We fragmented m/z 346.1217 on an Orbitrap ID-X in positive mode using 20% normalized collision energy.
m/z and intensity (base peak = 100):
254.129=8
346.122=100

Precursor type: [M+H]+. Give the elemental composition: C17H19N3O3S. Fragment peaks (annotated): 254.129 C15H16N3O+. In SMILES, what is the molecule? Cc1ccc(CC(=O)Nc2cccc(N3CCCS3(=O)=O)c2)cn1.
